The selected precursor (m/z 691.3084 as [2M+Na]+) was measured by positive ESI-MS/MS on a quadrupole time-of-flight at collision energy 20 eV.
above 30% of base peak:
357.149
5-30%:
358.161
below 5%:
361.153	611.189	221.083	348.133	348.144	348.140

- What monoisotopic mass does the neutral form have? 334.1605
- Which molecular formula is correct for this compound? C17H20F2N4O
- Putative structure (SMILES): CCc1nnc(N2CC(O)CC2c2ccc(F)c(F)c2)nc1CC
- Which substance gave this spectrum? 1-(5,6-diethyl-1,2,4-triazin-3-yl)-5-(3,4-difluorophenyl)pyrrolidin-3-ol
